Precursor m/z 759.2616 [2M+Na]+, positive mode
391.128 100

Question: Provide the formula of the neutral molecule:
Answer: C20H20N2O5
Question: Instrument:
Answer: Bruker timsTOF Pro 2
Question: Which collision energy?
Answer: 20 eV
Question: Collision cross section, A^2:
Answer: 261.5
